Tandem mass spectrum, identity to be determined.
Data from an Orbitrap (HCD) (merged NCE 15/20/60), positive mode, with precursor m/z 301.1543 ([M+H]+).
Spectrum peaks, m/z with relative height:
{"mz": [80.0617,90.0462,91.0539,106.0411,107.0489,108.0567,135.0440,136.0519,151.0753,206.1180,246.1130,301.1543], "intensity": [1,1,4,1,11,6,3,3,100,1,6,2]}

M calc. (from [M+H]+): 301.1543 - 1.0073 = 300.1470 Da
For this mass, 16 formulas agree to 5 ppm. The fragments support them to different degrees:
C17H20N2O3 -1.2 ppm, 95%
C8H22FN6O3P -1.6 ppm, 87%
C11H21N6O2P +2.2 ppm, 95%
C10H17FN8O2 +3.9 ppm, 95%
Candidate C17H20N2O3 preferred (-1.2 ppm, RDBE 9); candidates such as C11H21N6O2P achieve the same coverage only with more heteroatom kinds.
With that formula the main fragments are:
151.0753 C9H11O2+, loss of C8H10N2O
135.0440 C8H7O2+, loss of C9H14N2O
108.0567 C7H8O+, loss of C10H13N2O2
107.0489 C7H7O+, loss of C10H14N2O2; hydroxybenzyl
91.0539 C7H7+, loss of C10H14N2O3; benzyl/tropylium
Fragment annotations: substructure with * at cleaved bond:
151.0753 *Cc1ccc(OC)c(OC)c1
135.0440 *c1ccc(OC)c(OC)c1
Correct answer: COc1ccc(CN2CC(Oc3ccncc3)C2)cc1OC with formula C17H20N2O3
